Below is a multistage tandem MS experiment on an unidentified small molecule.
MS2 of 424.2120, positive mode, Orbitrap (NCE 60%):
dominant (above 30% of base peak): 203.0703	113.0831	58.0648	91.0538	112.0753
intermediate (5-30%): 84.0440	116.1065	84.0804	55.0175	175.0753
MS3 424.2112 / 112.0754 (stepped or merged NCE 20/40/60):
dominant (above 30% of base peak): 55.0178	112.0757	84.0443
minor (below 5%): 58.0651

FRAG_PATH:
C25H30NO5+, minus C19H20O4 gives C6H10NO+
adduct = [M+H]+
formula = C25H29NO5
smiles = COCCCNC(=O)C(C)Oc1cc(C)cc2oc(=O)c(Cc3ccccc3)c(C)c12
